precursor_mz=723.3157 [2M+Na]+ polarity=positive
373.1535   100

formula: C21H22N2O3
fragments: 373.1535 C21H22N2NaO3+
instrument: Bruker timsTOF Pro 2
collision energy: 40 eV
ccs: 261.2
